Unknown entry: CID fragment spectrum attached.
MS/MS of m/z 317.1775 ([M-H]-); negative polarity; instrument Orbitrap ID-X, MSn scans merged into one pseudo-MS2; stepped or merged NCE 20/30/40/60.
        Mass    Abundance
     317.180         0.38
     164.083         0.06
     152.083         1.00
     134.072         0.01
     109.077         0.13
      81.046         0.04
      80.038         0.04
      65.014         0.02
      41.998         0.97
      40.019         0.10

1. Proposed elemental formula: C17H23FN4O
2. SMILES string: CCCc1cc(C(=O)NCC(c2cccc(F)c2)N(C)C)n[nH]1
